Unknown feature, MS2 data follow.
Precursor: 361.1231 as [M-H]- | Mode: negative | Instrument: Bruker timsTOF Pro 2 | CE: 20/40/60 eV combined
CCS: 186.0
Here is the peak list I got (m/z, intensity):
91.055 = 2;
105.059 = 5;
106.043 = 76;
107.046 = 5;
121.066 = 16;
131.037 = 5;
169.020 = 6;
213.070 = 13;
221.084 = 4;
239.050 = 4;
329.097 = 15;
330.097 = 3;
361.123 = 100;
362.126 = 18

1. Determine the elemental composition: C18H22N2O4S
2. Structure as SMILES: COc1ccccc1CC(=O)Nc1cc(S(=O)(=O)N(C)C)ccc1C
3. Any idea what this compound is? N-[5-(dimethylsulfamoyl)-2-methylphenyl]-2-(2-methoxyphenyl)acetamide
